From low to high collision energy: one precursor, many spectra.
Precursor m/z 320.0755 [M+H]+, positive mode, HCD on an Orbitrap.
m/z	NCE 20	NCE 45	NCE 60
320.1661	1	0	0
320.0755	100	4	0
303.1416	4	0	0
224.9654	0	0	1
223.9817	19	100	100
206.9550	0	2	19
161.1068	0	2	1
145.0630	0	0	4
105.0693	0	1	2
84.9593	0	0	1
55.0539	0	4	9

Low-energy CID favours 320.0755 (C15H19BrN3+), whereas high-energy CID favours 223.9817 (C8H7BrN3+).
- What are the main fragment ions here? 223.9817 C8H7BrN3+; 206.9550 C8H4BrN2+
- What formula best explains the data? C15H18BrN3
- Any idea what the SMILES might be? Brc1ccc2ncnc(NC3CCCCCC3)c2c1
